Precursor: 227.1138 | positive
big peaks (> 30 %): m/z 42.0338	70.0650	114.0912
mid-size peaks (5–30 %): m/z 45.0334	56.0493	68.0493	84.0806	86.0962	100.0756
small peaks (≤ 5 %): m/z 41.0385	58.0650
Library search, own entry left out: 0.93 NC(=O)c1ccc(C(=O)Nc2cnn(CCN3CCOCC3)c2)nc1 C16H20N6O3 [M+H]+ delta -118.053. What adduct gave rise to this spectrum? [M+H]+. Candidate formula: C9H14N4O3. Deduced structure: O=[N+]([O-])c1cncn1CCN1CCOCC1. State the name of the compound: Nimorazole. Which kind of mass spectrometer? Orbitrap ID-X. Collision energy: 60% (normalized).
